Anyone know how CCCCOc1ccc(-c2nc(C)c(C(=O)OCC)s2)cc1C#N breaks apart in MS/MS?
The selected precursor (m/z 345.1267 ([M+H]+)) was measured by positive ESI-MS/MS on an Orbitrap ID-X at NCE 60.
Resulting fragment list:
mz <- c(44.979, 56.049, 70.995, 73.010, 145.039, 174.091, 209.048, 215.028, 217.043, 261.033)
intensity <- c(8, 3, 4, 16, 5, 2, 7, 2, 34, 100)
ion <- c(NA, NA, NA, NA, NA, "C11H12NO+", NA, "C11H7N2OS+", "C11H9N2OS+", "C12H9N2O3S+")
